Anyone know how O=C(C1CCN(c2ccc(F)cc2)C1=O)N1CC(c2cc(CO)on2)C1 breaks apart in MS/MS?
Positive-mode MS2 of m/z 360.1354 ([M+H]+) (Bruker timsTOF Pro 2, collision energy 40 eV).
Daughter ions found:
(80.0499,6) C5H6N+
(82.0661,6) C5H8N+
(108.0454,5)
(109.0767,6)
(122.0406,14) C7H5FN+
(126.0556,50)
(135.0482,3) C8H6FN+
(150.0718,20) C9H9FN+
(155.0824,52)
(178.0670,100) C10H9FNO+
(205.0779,4) C11H10FN2O+
(206.0619,74) C11H9FNO2+
CCS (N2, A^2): 187.5
